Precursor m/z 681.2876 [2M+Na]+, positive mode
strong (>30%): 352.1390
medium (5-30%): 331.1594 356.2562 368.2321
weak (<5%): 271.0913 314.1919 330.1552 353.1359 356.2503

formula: C16H19N5O3
fragments: 352.1390 C16H19N5NaO3+
instrument: Bruker timsTOF Pro 2
collision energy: 40 eV
ccs: 255.5
